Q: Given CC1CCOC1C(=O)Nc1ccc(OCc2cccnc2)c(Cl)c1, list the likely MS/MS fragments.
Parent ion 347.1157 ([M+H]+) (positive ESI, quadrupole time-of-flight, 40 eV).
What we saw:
# minor, 0-5%
85.0652 [C5H9O+]
# intermediate, 5-30%
92.0502 [C6H6N+] 199.0869 [C12H11N2O+] 227.0822 [C13H11N2O2+]
# dominant, 30-100%
93.0579 [C6H7N+]
Ion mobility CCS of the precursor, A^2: 174.0
